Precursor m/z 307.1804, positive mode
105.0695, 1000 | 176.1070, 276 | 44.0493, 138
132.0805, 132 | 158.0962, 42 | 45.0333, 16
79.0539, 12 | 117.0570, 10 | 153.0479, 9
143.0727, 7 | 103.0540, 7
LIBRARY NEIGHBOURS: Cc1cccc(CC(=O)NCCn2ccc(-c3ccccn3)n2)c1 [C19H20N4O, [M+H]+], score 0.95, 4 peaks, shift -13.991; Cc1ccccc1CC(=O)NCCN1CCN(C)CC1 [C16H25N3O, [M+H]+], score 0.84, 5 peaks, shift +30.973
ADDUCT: [M+H]+
NEUTRAL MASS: 306.1732
FORMULA: C20H22N2O
FRAGMENTS: 176.1070 C11H14NO+, 105.0695 C8H9+, 44.0493 C2H6N+
SMILES: Cc1cccc(CC(=O)NCCn2c(C)cc3ccccc32)c1
INSTRUMENT: Orbitrap ID-X
COLLISION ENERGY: NCE 60%
